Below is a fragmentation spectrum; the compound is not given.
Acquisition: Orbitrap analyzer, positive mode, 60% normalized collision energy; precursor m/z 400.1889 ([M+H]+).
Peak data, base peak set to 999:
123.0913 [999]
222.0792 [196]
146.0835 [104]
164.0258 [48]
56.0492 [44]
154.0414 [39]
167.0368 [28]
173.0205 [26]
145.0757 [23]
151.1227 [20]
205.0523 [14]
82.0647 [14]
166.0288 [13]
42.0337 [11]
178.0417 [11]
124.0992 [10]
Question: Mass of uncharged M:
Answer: 399.1826
Question: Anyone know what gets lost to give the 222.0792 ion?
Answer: C10H14N2O
Question: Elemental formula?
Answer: C21H26ClN5O
Question: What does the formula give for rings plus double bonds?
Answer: 11
Question: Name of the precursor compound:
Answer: N-[1-(4-chlorophenyl)-3,4-dimethyl-1H-pyrazol-5-yl]-2-methyl-3-(1,3,5-trimethyl-1H-pyrazol-4-yl)propanamide
Question: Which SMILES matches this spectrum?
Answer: Cc1nn(-c2ccc(Cl)cc2)c(NC(=O)C(C)Cc2c(C)nn(C)c2C)c1C
